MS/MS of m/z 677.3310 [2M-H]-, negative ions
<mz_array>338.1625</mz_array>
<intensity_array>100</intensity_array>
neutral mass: 339.1695
formula: C18H21N5O2
precursor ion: C36H41N10O4-
fragments: 338.1625 C18H20N5O2-
rdbe: 11
instrument: Bruker timsTOF Pro 2
collision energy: 20 eV
ccs: 259.9
